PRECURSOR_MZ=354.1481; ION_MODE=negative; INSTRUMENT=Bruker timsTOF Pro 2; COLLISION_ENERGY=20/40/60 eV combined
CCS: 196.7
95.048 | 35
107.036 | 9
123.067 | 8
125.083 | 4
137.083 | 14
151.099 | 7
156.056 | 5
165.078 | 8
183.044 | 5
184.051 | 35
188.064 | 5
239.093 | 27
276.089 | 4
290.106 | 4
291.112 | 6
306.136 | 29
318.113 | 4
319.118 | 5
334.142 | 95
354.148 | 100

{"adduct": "[M-H]-", "neutral_mass": "355.1557", "formula": "C17H18FN7O", "precursor_ion": "C17H17FN7O-", "fragments": "334.142 C17H16N7O-, 239.093 C13H11N4O-, 184.051 C10H6N3O-", "neutral_losses": "FH (hydrogen fluoride) to 334.142", "smiles": "Cc1nnc2n1CC(C(=O)Nc1c[nH]nc1-c1ccccc1F)N(C)C2"}
